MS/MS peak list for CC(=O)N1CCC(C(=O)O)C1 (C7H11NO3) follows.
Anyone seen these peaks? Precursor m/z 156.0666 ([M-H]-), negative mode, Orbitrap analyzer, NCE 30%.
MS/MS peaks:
58.029:100 <C2H4NO->
114.055:35 <C5H8NO2->
112.076:12 <C6H10NO->
41.998:12 <CNO->
156.066:7 <C7H10NO3->
